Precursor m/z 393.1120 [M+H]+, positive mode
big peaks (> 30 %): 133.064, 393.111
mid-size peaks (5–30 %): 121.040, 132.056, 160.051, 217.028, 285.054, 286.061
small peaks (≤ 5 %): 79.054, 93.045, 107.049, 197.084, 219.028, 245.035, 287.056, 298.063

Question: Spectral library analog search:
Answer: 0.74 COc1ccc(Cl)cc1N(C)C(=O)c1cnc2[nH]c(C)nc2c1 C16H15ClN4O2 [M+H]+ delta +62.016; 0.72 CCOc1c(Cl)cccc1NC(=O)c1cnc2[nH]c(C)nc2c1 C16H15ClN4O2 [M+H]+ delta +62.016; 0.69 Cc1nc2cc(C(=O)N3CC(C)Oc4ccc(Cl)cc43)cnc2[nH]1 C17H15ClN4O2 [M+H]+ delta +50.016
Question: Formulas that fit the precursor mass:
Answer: C21H17ClN4O2 (+1.8 ppm), C13H21ClN6O4S (+3.5 ppm), C15H22Cl2N4O4 (+7.4 ppm), C10H23Cl2FN8OS (-7.5 ppm); 179 CHNOPSFCl formulas within 10 ppm
Question: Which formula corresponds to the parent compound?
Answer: C21H17ClN4O2
Question: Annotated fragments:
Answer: 285.054 C14H10ClN4O+, 160.051 C8H6N3O+, 132.056 C7H6N3+
Question: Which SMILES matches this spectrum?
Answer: Cc1ccc(Oc2ccc(Cl)cc2NC(=O)c2ccc3nnc(C)n3c2)cc1
Question: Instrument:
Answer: Bruker timsTOF Pro 2
Question: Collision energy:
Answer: 40 eV
Question: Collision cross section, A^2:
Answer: 197.8
